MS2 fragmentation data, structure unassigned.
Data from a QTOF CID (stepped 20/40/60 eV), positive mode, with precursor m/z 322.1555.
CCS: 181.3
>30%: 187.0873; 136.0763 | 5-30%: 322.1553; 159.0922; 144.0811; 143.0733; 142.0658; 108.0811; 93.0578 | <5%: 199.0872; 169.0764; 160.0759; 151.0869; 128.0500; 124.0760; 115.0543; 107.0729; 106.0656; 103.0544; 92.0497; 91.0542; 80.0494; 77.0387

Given [M+H]+, one obtains M = 322.1555 - 1.0073 = 321.1482 Da.
10 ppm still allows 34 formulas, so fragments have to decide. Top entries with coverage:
C19H19N3O2 +1.5 ppm, 100%
C16H20FN3O3 -2.0 ppm, 100%
C12H16FN9O +6.3 ppm, 100%
Coverage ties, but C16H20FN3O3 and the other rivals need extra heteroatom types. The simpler C19H19N3O2 is right (+1.5 ppm; RDBE 12).
MS2 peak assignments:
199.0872 C12H11N2O+, loss of C7H9NO
187.0873 C11H11N2O+, loss of C8H9NO
159.0922 C10H11N2+, loss of C9H9NO2
144.0811 C10H10N+, loss of C9H10N2O2
143.0733 C10H9N+, loss of C9H11N2O2
142.0658 C10H8N+, loss of C9H12N2O2
136.0763 C8H10NO+, loss of C11H10N2O
108.0811 C7H10N+, loss of C12H10N2O2
93.0578 C6H7N+, loss of C13H13N2O2
Taken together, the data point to Cc1cc(C(=O)NCc2c(C)cc(C)[nH]c2=O)c2ccccc2n1 (C19H19N3O2).
